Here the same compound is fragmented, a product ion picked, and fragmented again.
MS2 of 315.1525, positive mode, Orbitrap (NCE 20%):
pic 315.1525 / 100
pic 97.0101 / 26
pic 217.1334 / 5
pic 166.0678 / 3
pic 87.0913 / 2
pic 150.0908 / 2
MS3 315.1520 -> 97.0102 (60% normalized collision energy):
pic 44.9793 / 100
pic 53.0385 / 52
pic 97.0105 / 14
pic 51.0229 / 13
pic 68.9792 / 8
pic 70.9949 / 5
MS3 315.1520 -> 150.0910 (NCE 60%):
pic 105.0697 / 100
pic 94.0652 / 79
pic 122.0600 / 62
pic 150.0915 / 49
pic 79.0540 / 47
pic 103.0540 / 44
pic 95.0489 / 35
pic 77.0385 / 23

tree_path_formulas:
C18H23N2OS+ -(C13H18N2O)-> C5H5S+
C18H23N2OS+ -(C9H11NS)-> C9H12NO+
adduct: [M+H]+
formula: C18H22N2OS
smiles: Cc1cccc(CC(=O)NC2CCN(Cc3ccsc3)C2)c1
